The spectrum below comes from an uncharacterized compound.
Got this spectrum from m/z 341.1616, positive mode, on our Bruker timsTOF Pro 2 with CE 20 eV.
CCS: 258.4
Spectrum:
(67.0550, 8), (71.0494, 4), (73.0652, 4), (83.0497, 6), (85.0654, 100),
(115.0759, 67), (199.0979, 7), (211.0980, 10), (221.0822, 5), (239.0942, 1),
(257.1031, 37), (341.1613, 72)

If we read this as [M+H]+, the neutral should be 341.1616 - 1.0073 = 340.1543 Da.
Mass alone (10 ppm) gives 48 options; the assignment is C18H20N4O3, error +2.3 ppm, RDBE 11.
Consistent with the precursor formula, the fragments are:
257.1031 C13H13N4O2+, loss of C5H8O
211.0980 C12H11N4+, loss of C6H10O3
115.0759 C6H11O2+, loss of C12H10N4O
85.0654 C5H9O+, loss of C13H12N4O2
67.0550 C5H7+, loss of C13H14N4O3
Which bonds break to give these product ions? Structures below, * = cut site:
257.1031 *OCC(=O)Nc1c(C)c(C#N)nn1-c1ccccc1
115.0759 *COCC1CCCO1
85.0654 *CC1CCCO1
The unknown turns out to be N-(3-cyano-4-methyl-1-phenyl-1H-pyrazol-5-yl)-2-[(oxolan-2-yl)methoxy]acetamide; its formula is C18H20N4O3 and its SMILES is N#Cc1nn(-c2ccccc2)c(NC(=O)COCC2CCCO2)c1C.
